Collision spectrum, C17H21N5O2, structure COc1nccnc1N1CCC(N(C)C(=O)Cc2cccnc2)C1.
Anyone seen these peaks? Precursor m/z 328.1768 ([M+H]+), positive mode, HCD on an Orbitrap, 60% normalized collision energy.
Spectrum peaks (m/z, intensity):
m/z 83.060 : 154; 84.080 : 575; 92.049 : 985; 97.039 : 141; 108.055 : 286; 111.055 : 252; 120.044 : 705; 126.066 : 174; 138.066 : 999; 148.050 : 136; 149.070 : 181; 150.066 : 232; 152.081 : 164; 161.070 : 171; 163.074 : 209; 178.097 : 891.
